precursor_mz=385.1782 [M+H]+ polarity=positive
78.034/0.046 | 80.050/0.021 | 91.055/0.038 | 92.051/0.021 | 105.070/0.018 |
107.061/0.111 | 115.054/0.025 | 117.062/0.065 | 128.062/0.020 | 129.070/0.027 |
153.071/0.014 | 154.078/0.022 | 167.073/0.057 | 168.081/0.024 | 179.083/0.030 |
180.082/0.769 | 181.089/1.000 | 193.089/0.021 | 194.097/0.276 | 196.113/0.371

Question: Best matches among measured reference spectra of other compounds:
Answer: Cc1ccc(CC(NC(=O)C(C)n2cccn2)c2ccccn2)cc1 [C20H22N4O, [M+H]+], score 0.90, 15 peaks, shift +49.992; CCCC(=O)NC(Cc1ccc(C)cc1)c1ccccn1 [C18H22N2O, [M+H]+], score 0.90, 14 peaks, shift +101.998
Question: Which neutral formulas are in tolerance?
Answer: C22H20N6O (+2.8 ppm), C19H24N6OS (-6.0 ppm), C11H26ClFN10S (-6.8 ppm), C14H27F2N4O4P (-7.5 ppm); 88 CHNOPSFCl formulas within 10 ppm
Question: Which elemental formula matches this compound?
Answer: C22H20N6O
Question: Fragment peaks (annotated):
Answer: 196.113 C14H14N+, 194.097 C14H12N+, 181.089 C13H11N+, 180.082 C13H10N+, 107.061 C6H7N2+
Question: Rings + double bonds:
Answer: 16
Question: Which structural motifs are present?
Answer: amide, benzene ring, pyridine, imidazole
Question: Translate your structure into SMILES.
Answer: Cc1ccc(CC(NC(=O)c2ccc(-n3ccnc3)nn2)c2ccccn2)cc1
Question: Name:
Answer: 6-(1H-imidazol-1-yl)-N-[2-(4-methylphenyl)-1-(pyridin-2-yl)ethyl]pyridazine-3-carboxamide
Question: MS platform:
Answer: Bruker timsTOF Pro 2
Question: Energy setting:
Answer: 60 eV
Question: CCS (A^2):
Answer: 198.2
